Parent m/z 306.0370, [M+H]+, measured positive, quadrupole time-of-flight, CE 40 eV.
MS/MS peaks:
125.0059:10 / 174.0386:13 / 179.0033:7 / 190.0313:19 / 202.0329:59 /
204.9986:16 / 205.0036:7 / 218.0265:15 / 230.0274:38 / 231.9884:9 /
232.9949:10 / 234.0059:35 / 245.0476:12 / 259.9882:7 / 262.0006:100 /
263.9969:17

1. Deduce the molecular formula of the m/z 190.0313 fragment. C10H8NOS+
2. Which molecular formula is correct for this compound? C13H11N3O2S2
3. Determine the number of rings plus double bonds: 10
4. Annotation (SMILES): c1(C=Cc2csnn2)nc2cc(OC)c(OC)cc2s1
